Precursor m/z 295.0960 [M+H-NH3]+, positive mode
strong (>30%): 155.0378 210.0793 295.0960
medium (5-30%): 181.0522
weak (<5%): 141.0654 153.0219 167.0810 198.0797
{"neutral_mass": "311.1149", "candidate_formulas": "C13H18ClN5O2 (+1.2 ppm), C18H17NO4 (-1.6 ppm), C9H16F3N7S (+4.1 ppm), C11H14F5N5 (-5.3 ppm); 43 CHNOPSFCl formulas within 10 ppm", "formula": "C13H18ClN5O2", "smiles": "C(N)(=O)NC(=O)CCN1CCN(c2cc(Cl)ccn2)CC1", "instrument": "Bruker timsTOF Pro 2", "collision_energy": "20 eV", "ccs": "170.0"}
